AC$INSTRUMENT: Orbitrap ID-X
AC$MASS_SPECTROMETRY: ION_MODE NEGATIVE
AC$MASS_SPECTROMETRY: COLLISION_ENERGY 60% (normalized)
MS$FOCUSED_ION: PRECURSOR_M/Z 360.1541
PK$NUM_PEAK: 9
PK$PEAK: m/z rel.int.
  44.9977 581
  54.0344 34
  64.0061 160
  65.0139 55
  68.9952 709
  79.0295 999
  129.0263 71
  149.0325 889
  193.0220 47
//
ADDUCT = [M+HCOO]-
FORMULA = C15H20F3N3O
SMILES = c1(C(F)(F)F)cc(C(=O)NC(C)C2CC3CCC2C3)n(C)n1
